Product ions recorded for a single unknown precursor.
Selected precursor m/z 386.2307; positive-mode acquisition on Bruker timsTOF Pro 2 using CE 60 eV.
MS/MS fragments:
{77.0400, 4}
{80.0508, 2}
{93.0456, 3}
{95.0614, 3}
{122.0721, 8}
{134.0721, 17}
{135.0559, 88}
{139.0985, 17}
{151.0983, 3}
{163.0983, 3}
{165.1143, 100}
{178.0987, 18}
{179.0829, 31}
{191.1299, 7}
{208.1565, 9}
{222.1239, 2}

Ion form [M+H]+; neutral M computed as 386.2307 - 1.0073 = 385.2234.
Mass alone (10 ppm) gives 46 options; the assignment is C19H27N7O2, error +2.1 ppm, RDBE 10.
MS2 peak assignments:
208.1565 C10H18N5+, loss of C9H10N2O2
179.0829 C9H11N2O2+, loss of C10H17N5
178.0987 C9H12N3O+, loss of C10H16N4O
165.1143 C8H13N4+, loss of C11H15N3O2
139.0985 C6H11N4+, loss of C13H17N3O2
135.0559 C7H7N2O+, loss of C12H21N5O
134.0721 C7H8N3+, loss of C12H20N4O2
Bond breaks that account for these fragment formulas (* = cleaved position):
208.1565 *N1CCN(c2ccnc(N(C)C)n2)CC1
179.0829 *C(=O)c1n[nH]c2c1CC(C)OC2C
139.0985 *N(*)c1ccnc(N(C)C)n1
Structure: C1CN(c2ccnc(N(C)C)n2)CCN1C(=O)c1n[nH]c2c1CC(C)OC2C (C19H27N7O2).
